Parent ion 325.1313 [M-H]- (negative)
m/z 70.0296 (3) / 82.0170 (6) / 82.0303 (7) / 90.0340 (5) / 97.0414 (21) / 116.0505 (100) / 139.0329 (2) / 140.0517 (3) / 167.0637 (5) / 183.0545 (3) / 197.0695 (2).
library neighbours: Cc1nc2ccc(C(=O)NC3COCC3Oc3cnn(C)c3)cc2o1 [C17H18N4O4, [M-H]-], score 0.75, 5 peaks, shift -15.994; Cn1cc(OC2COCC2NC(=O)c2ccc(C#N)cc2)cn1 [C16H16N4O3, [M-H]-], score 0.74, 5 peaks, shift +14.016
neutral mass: 326.1379
formula: C17H18N4O3
fragments: 167.0637 C11H7N2-; 140.0517 C10H6N-; 116.0505 C8H6N-; 97.0414 C4H5N2O-; 82.0303 C4H4NO-; 82.0170 C3H2N2O-; 70.0296 C3H4NO-
smiles: Cc1cc(C#N)ccc1C(=O)NC1COCC1Oc1cnn(C)c1
name: 4-cyano-2-methyl-N-[(3S,4S)-4-[(1-methyl-1H-pyrazol-4-yl)oxy]oxolan-3-yl]benzamide
instrument: Bruker timsTOF Pro 2
collision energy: 60 eV
ccs: 175.4
